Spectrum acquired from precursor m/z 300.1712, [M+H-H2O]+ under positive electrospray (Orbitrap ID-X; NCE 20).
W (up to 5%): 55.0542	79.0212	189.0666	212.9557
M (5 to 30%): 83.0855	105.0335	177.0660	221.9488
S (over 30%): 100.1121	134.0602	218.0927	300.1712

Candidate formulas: C12H26F3N3OS (-1.2 ppm), C17H23N3O3 (+1.7 ppm), C14H27ClF3NO (+3.7 ppm), C16H28ClNO3 (-4.0 ppm), C11H24N7O2P (+5.0 ppm); 13 CHNOPSFCl formulas within 5 ppm
Which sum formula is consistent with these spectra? C17H23N3O3
How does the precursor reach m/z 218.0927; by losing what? C6H10
What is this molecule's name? 3-(3-hydroxy-2,3-dimethylbutan-2-yl)-1-(3-methyl-5-phenyl-1,2-oxazol-4-yl)urea
Putative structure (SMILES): Cc1noc(-c2ccccc2)c1NC(=O)NC(C)(C)C(C)(C)O
